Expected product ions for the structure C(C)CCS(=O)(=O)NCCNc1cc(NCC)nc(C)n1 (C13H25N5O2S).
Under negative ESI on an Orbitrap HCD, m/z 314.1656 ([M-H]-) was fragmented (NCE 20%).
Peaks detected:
**+++, > 30 %** 314.164 [C13H24N5O2S-]
**++, 5–30 %** 136.043 [C4H10NO2S-], 194.140 [C9H16N5-]
**+, ≤ 5 %** 151.098 [C7H11N4-]
